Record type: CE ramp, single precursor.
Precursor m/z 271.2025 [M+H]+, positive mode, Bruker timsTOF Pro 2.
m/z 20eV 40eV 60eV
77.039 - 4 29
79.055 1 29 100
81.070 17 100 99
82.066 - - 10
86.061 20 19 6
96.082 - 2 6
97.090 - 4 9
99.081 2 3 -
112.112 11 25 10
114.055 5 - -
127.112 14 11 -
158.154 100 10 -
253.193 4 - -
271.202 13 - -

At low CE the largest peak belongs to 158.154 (C9H20NO+); by high CE, 79.055 (C6H7+) is largest.
Q: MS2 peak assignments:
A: 158.154 C9H20NO+; 127.112 C8H15O+; 112.112 C7H14N+; 86.061 C4H8NO+; 82.066 C5H8N+; 81.070 C6H9+; 79.055 C6H7+; 77.039 C6H5+
Q: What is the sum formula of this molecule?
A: C14H26N2O3
Q: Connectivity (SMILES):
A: CCOC1CC(N(C)C(=O)C2(N)CC(O)C2)C1(C)C
